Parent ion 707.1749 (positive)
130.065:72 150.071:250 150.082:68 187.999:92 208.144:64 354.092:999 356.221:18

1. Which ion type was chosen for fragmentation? [2M+H]+
2. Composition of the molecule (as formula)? C15H16FN3O4S
3. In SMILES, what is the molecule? CNS(=O)(=O)c1cc(C(=O)N2CC(Nc3ccc(F)cc3)C2)co1
4. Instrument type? Bruker timsTOF Pro 2
5. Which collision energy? stepped 20/40/60 eV
6. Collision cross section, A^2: 258.7
